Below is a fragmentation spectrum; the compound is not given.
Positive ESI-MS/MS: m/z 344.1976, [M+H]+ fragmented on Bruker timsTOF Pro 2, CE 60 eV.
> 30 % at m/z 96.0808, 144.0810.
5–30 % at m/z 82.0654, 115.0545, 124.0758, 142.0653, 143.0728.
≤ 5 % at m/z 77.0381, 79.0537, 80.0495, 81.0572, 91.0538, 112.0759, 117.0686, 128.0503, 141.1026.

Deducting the [M+H]+ adduct from the precursor gives 344.1976 - 1.0073 = 343.1903 Da.
40 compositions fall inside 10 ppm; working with C19H25N3O3 (+2.1 ppm; RDBE 9).
Annotated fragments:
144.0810 C10H10N+, loss of C9H16N2O3
143.0728 C10H9N+, loss of C9H17N2O3
142.0653 C10H8N+, loss of C9H18N2O3
124.0758 C7H10NO+, loss of C12H16N2O2
115.0545 C9H7+, loss of C10H19N3O3
96.0808 C6H10N+, loss of C13H16N2O3
82.0654 C5H8N+, loss of C14H18N2O3
Fragment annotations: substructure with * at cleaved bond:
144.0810 *Cc1c[nH]c2c(C)cccc12
143.0728 *Cc1c[nH]c2c(C)cccc12
142.0653 *Cc1c[nH]c2c(C)cccc12
So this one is 2-{3-hydroxy-1-[3-(7-methyl-1H-indol-3-yl)propanoyl]piperidin-3-yl}acetamide, C19H25N3O3, with SMILES Cc1cccc2c(CCC(=O)N3CCCC(O)(CC(N)=O)C3)c[nH]c12.
